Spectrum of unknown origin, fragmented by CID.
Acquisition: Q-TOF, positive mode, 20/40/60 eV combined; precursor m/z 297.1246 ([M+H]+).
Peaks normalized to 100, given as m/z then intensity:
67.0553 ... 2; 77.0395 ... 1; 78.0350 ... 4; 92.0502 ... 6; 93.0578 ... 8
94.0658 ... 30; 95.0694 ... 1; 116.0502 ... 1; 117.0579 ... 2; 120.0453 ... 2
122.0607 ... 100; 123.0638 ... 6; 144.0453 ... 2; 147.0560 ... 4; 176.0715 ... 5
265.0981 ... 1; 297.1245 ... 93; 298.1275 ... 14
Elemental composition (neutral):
C17H16N2O3
Functional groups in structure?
ester; amide; methoxy; benzene ring; pyridine
Q: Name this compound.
methyl 2-(6-methylpyridine-3-carbonyl)-2,3-dihydro-1H-isoindole-5-carboxylate
Write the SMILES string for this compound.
COC(=O)c1ccc2c(c1)CN(C(=O)c1ccc(C)nc1)C2
